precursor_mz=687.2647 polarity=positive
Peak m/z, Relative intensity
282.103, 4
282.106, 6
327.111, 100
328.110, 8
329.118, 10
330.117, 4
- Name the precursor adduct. [2M+H]+
- Theoretical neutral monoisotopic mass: 343.1281
- Formula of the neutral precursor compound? C16H17N5O4
- Precursor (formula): C32H35N10O8+
- Instrument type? Bruker timsTOF Pro 2
- Energy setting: 60 eV
- Collision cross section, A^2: 258.1
